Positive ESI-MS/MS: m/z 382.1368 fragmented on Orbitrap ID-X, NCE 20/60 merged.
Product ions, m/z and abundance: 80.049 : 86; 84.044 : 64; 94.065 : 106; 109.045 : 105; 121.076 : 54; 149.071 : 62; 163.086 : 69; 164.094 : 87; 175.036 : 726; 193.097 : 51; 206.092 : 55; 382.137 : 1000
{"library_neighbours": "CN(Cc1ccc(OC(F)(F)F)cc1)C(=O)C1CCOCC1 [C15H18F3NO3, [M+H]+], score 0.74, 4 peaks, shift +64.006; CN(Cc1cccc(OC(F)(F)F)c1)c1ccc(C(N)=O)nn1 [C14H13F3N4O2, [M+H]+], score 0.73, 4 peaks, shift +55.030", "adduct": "[M+H]+", "formula": "C18H18F3N3O3", "groups": "amide; benzene ring; pyridine; morpholine; trifluoromethyl", "smiles": "O=C(NCc1ccc(OC(F)(F)F)cc1)c1cncc(N2CCOCC2)c1"}
